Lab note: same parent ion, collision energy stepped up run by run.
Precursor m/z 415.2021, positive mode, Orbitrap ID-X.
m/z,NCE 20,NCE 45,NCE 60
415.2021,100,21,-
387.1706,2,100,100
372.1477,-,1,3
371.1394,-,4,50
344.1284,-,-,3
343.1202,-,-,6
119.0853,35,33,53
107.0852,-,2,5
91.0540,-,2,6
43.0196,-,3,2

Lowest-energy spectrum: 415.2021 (C26H27N2O3+) on top. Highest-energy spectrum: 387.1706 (C24H23N2O3+) on top.
- The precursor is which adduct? [M]+
- Identify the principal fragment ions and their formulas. 387.1706 C24H23N2O3+; 371.1394 C23H19N2O3+
- What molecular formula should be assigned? C26H27N2O3+
- Structure, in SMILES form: CCOC(=O)c1ccccc1-c1c2ccc(=[N+](C)C)cc-2oc2cc(N(C)C)ccc12
- What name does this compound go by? tetramethylrhodamine ethyl ester(1+)
